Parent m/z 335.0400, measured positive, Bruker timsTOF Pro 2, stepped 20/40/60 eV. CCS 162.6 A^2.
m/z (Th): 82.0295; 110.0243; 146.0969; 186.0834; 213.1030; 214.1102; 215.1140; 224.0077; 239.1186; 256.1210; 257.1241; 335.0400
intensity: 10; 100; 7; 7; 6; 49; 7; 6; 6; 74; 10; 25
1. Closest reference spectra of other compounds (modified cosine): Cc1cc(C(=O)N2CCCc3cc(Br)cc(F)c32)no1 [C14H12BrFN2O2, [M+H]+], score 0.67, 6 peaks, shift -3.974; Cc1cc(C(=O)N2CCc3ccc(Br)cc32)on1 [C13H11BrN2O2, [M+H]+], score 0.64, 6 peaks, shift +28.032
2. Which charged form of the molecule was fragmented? [M+H]+
3. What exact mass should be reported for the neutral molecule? 334.0317
4. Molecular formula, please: C15H15BrN2O2
5. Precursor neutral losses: Br (a bromine radical) to 256.1210
6. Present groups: amide, benzene ring, aryl bromide
7. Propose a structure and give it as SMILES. Cc1cc(Br)c2c(c1)CCCN2C(=O)c1coc(C)n1
